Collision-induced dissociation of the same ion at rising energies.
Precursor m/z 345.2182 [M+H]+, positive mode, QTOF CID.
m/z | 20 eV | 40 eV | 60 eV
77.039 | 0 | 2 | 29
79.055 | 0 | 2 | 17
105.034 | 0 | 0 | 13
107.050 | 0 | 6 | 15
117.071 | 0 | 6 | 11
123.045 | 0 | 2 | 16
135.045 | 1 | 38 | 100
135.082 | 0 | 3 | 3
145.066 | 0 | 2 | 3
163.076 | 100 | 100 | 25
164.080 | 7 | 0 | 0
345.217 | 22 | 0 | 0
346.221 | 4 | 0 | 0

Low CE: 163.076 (C10H11O2+) most intense. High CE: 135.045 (C8H7O2+) most intense.
{"formula": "C20H28N2O3", "smiles": "O=C(C1CCCC1)N1CCC(NCc2cccc3c2OCCCO3)C1"}
